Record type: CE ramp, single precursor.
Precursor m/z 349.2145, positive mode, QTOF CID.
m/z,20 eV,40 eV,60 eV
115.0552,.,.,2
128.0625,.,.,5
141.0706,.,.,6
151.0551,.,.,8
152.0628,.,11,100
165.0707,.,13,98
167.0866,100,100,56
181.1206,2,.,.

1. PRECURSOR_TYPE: [M+H]+
2. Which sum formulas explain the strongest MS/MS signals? 167.0866 C13H11+; 165.0707 C13H9+
3. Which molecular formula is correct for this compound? C20H24N6
4. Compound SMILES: Cn1nnc(CN2CCN(C(c3ccccc3)c3ccccc3)CC2)n1
